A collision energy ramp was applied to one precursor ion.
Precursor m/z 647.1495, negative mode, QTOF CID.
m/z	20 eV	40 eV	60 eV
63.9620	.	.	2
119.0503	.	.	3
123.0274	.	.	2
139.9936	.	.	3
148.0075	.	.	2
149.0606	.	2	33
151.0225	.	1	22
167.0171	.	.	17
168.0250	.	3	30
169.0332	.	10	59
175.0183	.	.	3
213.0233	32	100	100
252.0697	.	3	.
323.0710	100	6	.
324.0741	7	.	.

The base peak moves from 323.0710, C14H15N2O5S-, at the lowest energy to 213.0233, C9H9O4S-, at the highest.
ADDUCT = [2M-H]-
FRAGMENTS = 323.0710 C14H15N2O5S-; 213.0233 C9H9O4S-; 169.0332 C8H9O2S-; 167.0171 C8H7O2S-; 151.0225 C8H7OS-; 149.0606 C9H9O2-
FORMULA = C14H16N2O5S
SMILES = CCc1ccc(S(=O)(=O)Nc2cnoc2CC)cc1C(=O)O
